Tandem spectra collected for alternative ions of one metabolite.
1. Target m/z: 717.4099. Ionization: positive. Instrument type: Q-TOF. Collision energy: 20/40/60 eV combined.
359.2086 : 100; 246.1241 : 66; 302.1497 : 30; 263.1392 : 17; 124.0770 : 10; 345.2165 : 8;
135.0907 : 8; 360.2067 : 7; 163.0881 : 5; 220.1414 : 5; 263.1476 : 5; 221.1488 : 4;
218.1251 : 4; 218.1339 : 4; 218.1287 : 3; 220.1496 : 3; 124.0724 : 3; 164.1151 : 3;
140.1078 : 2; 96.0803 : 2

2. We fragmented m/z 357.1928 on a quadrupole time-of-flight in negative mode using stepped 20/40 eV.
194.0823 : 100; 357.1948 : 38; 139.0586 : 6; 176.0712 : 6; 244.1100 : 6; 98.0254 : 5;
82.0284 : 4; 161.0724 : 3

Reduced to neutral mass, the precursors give 358.2013 from 717.4099 as [2M+H]+, 358.2001 from 357.1928 as [M-H]-.
1. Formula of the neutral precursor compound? C19H26N4O3
2. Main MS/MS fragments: from the [2M+H]+ precursor, 359.2086 C19H27N4O3+; 302.1497 C16H20N3O3+; 263.1392 C14H19N2O3+; 246.1241 C13H16N3O2+; 124.0770 C7H10NO+
3. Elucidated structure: Cc1c(C2C(C(=O)NCC3=CCCOC3)CC(=O)N2C2CC2)cnn1C
